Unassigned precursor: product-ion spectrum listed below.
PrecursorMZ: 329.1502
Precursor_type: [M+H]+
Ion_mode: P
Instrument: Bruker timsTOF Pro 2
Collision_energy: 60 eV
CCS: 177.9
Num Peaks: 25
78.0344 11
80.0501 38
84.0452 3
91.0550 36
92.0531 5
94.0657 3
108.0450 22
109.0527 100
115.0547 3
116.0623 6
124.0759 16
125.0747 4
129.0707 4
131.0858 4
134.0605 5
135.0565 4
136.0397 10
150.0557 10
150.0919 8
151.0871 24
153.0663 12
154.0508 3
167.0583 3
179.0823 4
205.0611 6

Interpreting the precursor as [M+H]+ gives M = 329.1502 - 1.0073, i.e. 328.1429 Da.
We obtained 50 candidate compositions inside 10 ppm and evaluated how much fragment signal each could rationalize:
C11H20N8O2S -0.2 ppm, 100%
C18H20N2O4 +1.9 ppm, 97%
C13H21ClN6O2 +4.5 ppm, 97%
C12H21N6O3P +5.0 ppm, 97%
Tied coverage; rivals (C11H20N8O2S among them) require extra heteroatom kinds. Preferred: C18H20N2O4, +1.9 ppm, RDBE 10.
So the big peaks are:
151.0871 C8H11N2O+, loss of C10H10O3
109.0527 C6H7NO+, loss of C12H14NO3
108.0450 C6H6NO+, loss of C12H15NO3
91.0550 C7H7+, loss of C11H14N2O4; benzyl/tropylium
80.0501 C5H6N+, loss of C13H15NO4
Rough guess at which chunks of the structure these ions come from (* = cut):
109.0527 *c1ccn(C)c(=O)c1
108.0450 *c1ccn(C)c(=O)c1
91.0550 *Cc1ccccc1
The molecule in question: 2-benzyl-3-[(1-methyl-2-oxo-1,2-dihydropyridin-4-yl)formamido]butanoic acid (C18H20N2O4), SMILES CC(NC(=O)c1ccn(C)c(=O)c1)C(Cc1ccccc1)C(=O)O.
